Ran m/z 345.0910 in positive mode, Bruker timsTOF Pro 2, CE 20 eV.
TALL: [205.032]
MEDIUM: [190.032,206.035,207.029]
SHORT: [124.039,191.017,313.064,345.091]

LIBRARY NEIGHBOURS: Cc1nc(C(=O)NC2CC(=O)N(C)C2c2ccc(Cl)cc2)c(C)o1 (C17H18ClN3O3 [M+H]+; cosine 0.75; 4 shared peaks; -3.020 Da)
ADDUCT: [M+H]+
CANDIDATE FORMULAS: C11H22Cl2N4O2S (-1.0 ppm), C17H16N2O4S (+1.9 ppm), C20H13ClN4 (+2.5 ppm), C13H12N8O2S (+9.7 ppm); 100 CHNOPSFCl formulas within 10 ppm
FORMULA: C17H16N2O4S
NEUTRAL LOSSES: CH4O (methanol) to 313.064
SMILES: n1oc(C)cc1CC(=O)NCc1c(C(=O)OC)sc2ccccc12
